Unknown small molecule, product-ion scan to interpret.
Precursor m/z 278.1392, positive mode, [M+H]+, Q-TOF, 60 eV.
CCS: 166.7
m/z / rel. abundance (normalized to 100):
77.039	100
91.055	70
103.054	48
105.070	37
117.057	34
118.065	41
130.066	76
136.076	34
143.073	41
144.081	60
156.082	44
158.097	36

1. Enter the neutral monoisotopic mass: 277.1314
2. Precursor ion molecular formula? C15H20NO4+
3. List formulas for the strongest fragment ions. 144.081 C10H10N+; 130.066 C9H8N+; 103.054 C8H7+; 91.055 C7H7+; 77.039 C6H5+
4. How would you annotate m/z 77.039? C6H5+
5. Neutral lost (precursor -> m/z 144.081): C5H10O4
6. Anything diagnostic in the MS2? 77.039 = phenyl
7. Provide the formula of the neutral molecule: C15H19NO4
8. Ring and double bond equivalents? 7
9. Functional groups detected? carboxylic acid, amide, methoxy, benzene ring
10. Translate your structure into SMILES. COC1(C(=O)Nc2cc(C(=O)O)c(C)cc2C)CCC1
